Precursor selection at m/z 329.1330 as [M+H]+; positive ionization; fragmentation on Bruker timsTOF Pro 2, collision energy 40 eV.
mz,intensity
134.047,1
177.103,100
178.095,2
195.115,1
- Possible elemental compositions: C13H15F3N6O (-0.7 ppm), C12H19F3N2O5 (+3.4 ppm), C12H20ClF3N4O (-6.2 ppm); 57 CHNOPSFCl formulas within 10 ppm
- Formula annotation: C13H15F3N6O
- Assign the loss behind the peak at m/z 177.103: C3H3F3N4
- Assigned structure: O=C(Nc1nnc(C(F)(F)F)[nH]1)c1cc(C2CCCCC2)n[nH]1
